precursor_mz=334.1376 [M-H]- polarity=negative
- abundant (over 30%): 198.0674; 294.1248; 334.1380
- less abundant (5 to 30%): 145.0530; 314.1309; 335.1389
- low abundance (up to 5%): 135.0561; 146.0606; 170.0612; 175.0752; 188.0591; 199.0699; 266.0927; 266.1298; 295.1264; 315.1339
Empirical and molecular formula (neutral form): C17H19F2N3O2. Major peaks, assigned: 314.1309 C17H17FN3O2-, 294.1248 C17H16N3O2-, 266.1298 C16H16N3O-, 266.0927 C15H12N3O2-, 198.0674 C11H8N3O-. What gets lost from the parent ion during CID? FH (hydrogen fluoride) to 314.1309. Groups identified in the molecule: amide, benzene ring, piperidine, pyrazole. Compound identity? 5-[2-(difluoromethyl)piperidine-1-carbonyl]-2-(4-methylphenyl)-2,3-dihydro-1H-pyrazol-3-one. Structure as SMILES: Cc1ccc(-n2[nH]c(C(=O)N3CCCCC3C(F)F)cc2=O)cc1. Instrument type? Bruker timsTOF Pro 2. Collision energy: 20/40/60 eV combined. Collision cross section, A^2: 180.4.
